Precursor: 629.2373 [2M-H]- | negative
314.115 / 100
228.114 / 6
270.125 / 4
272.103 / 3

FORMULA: C16H17N3O4
GROUPS: carboxylic acid; amide; benzene ring; piperidine
SMILES: Cc1nc(-c2cccc(C(=O)N3CCC(C(=O)O)CC3)c2)no1
INSTRUMENT: Bruker timsTOF Pro 2
COLLISION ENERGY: 40 eV
CCS: 240.5
